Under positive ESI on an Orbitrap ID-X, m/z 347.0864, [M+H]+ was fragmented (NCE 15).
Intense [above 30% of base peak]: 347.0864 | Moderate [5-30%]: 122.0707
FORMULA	C16H19BrN4
SMILES	Brc1ccc(CCN2CCN(c3ccncn3)CC2)cc1
